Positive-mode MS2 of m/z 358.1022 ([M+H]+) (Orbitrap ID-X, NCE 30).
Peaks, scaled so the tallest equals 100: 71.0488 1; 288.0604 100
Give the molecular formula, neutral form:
C18H16FN3O2S
Detected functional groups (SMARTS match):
amide; benzene ring; thiazole; aryl fluoride
Tentative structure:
c1cccc(F)c1C(=O)Nc1ccc2nc(NC(=O)CCC)sc2c1
What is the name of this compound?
N-[2-(butyrylamino)-1,3-benzothiazol-6-yl]-2-fluorobenzamide
